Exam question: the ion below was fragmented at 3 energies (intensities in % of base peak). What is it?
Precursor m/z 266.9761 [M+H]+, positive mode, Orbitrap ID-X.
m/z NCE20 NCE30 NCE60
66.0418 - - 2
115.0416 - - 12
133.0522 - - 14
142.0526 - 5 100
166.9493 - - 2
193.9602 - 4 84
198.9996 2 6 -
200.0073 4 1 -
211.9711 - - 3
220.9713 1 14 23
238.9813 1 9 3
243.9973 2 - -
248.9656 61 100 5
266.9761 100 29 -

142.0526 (C9H6N2+) becomes the base peak at high energy, while 266.9761 (C10H8BrN2O2+) holds that role at low energy.
{"fragments": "248.9656 C10H6BrN2O+, 220.9713 C9H6BrN2+, 142.0526 C9H6N2+", "formula": "C10H7BrN2O2", "smiles": "c1c(C(=O)O)cccc1-n1cc(Br)cn1"}
